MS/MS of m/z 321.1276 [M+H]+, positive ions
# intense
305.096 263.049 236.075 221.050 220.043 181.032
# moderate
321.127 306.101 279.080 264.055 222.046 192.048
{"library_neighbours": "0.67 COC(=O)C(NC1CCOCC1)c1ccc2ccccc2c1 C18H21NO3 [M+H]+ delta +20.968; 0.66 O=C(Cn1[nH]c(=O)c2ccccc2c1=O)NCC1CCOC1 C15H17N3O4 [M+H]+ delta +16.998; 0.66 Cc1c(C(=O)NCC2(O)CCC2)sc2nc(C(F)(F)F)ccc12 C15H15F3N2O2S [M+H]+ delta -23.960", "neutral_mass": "320.1195", "candidate_formulas": "C16H20N2O3S (+2.7 ppm), C13H19ClF2N4O (-3.8 ppm), C15H22ClFO4 (+3.9 ppm), C13H18F2N2O5 (+6.1 ppm), C10H23Cl2FN4O2 (+6.6 ppm); 56 CHNOPSFCl formulas within 10 ppm", "formula": "C16H20N2O3S", "smiles": "COc1ccc(-c2nc(C)c(C(=O)NC(C)C)s2)cc1OC", "instrument": "Bruker timsTOF Pro 2", "collision_energy": "40 eV", "ccs": "182.3"}
